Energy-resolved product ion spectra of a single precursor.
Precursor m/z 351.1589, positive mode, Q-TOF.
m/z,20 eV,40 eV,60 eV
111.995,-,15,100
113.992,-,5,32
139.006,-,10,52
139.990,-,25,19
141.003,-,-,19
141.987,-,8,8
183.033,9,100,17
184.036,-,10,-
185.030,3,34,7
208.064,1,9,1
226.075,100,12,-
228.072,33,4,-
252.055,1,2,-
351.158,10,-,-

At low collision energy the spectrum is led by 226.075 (C10H13ClN3O+); at high energy, 111.995 (C5H3ClN+) takes over.
- PRECURSOR_TYPE: [M+H]+
- Dominant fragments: 226.075 C10H13ClN3O+, 183.033 C8H8ClN2O+, 139.990 C6H3ClNO+, 139.006 C6H4ClN2+, 111.995 C5H3ClN+
- Give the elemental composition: C17H23ClN4O2
- Structure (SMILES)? O=C(NC1CCCCC1)N1CCN(C(=O)c2cc(Cl)ccn2)CC1
